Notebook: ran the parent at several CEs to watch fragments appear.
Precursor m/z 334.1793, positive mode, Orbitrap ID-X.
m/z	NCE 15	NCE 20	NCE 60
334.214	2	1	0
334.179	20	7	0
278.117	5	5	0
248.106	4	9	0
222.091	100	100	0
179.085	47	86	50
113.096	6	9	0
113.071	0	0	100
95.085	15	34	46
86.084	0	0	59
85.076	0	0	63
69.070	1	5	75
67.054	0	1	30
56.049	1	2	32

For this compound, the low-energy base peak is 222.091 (C7H16N3O3S+) and the high-energy base peak is 113.071 (C5H9N2O+).
Question: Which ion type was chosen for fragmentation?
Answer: [M+H]+
Question: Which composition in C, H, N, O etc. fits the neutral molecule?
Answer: C14H27N3O4S
Question: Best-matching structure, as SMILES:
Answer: CCS(=O)(=O)N1CCN(C(=O)NC2CCOC(C)(C)C2)CC1
